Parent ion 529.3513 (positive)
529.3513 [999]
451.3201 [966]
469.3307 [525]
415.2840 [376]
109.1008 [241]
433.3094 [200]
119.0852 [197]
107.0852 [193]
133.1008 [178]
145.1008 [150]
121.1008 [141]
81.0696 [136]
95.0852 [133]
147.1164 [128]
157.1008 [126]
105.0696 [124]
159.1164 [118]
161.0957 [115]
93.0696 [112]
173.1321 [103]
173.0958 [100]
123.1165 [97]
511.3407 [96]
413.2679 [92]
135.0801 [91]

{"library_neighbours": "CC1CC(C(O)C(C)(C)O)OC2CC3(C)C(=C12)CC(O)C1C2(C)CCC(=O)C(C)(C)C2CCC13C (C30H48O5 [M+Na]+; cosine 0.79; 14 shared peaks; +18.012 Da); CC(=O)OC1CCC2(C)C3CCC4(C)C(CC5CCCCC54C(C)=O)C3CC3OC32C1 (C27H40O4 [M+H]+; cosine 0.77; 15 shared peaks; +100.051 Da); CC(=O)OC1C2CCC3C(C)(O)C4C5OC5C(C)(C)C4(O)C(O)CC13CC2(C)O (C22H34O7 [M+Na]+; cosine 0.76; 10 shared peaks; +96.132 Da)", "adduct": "[M+H]+", "formula": "C32H48O6", "fragments": "469.3307 C30H45O4+, 451.3201 C30H43O3+, 433.3094 C30H41O2+, 415.2840 C26H39O4+, 133.1008 C10H13+, 119.0852 C9H11+, 109.1008 C8H13+, 107.0852 C8H11+", "neutral_losses": "C2H4O2 (acetic acid) to 469.3307", "rdbe": "9", "name": "Alisol C monoacetate", "smiles": "CC(=O)OC(CC(C)C1=C2CC(O)C3C4(C)CCC(=O)C(C)(C)C4CCC3(C)C2(C)CC1=O)C1OC1(C)C", "main_genus": "Alisma", "instrument": "Orbitrap ID-X, MSn scans merged into one pseudo-MS2", "collision_energy": "merged NCE 20/30/40/60"}
